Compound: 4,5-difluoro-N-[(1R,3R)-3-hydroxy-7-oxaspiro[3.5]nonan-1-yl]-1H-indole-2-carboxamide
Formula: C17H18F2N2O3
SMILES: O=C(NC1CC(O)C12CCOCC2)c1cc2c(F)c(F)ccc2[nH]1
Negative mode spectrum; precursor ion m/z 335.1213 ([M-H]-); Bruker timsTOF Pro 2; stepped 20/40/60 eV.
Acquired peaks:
intense (over 30%): 152.0309, 335.1202
moderate (5 to 30%): 195.0394, 195.0438, 196.0388, 221.0550, 291.0953
faint (up to 5%): 133.0323
